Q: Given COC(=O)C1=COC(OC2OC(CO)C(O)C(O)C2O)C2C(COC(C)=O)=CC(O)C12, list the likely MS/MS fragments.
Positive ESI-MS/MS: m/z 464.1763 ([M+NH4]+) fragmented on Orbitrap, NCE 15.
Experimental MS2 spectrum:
147.0446|39[C9H7O2+] 179.0709|104[C10H11O3+] 189.0553|160[C11H9O3+] 207.0658|1000[C11H11O4+] 235.0607|34[C12H11O5+] 249.0765|328[C13H13O5+] 267.0869|605[C13H15O6+] 429.1402|30[C19H25O11+]
